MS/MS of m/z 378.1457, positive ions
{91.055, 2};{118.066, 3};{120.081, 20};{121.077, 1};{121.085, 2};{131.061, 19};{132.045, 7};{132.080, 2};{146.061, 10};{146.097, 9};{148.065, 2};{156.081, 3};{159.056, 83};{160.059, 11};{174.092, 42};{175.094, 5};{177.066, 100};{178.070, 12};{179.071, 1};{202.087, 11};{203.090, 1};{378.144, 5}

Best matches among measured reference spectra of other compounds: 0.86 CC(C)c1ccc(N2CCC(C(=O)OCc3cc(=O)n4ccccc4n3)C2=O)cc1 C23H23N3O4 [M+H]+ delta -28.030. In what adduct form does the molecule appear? [M+H]+. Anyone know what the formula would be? C21H19N3O4. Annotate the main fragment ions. 177.066 C9H9N2O2+, 174.092 C11H12NO+, 159.056 C9H7N2O+. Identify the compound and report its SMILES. Cc1ccc(N2CC(C(=O)OCc3cc(=O)n4ccccc4n3)CC2=O)cc1. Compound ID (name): {4-oxo-4H-pyrido[1,2-a]pyrimidin-2-yl}methyl 1-(4-methylphenyl)-5-oxopyrrolidine-3-carboxylate. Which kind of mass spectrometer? Bruker timsTOF Pro 2. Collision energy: 40 eV. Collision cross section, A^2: 178.1.
